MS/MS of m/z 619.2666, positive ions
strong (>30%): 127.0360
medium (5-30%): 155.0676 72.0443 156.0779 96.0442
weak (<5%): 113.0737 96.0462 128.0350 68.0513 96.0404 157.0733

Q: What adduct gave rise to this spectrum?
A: [2M+H]+
Q: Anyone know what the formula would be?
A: C15H17F2N3O2
Q: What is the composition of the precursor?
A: C30H35F4N6O4+
Q: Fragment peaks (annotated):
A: 96.0442 C5H6NO+
Q: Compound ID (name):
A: 1-[1-(2,4-difluorophenyl)propyl]-3-[(3-methyl-1,2-oxazol-5-yl)methyl]urea
Q: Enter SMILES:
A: CCC(NC(=O)NCc1cc(C)no1)c1ccc(F)cc1F
Q: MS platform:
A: Bruker timsTOF Pro 2
Q: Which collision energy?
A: 60 eV
Q: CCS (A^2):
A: 231.5
